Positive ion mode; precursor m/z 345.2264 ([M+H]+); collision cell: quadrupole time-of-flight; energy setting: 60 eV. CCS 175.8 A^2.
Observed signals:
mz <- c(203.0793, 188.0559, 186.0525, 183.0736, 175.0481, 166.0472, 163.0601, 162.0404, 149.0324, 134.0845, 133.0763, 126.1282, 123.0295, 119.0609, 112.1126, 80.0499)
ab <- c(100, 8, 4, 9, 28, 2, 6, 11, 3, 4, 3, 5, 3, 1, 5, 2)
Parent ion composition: C17H28F3N4+
MS2 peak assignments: 203.0793 C9H10F3N2+, 175.0481 C7H6F3N2+, 162.0404 C6H5F3N2+
Can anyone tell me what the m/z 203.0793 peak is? C9H10F3N2+
Identify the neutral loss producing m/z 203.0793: C8H18N2
Deduce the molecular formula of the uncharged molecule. C17H27F3N4
Structure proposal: CN1CCC(C)(CNCc2c(C(F)(F)F)nc3n2CCCC3)CC1
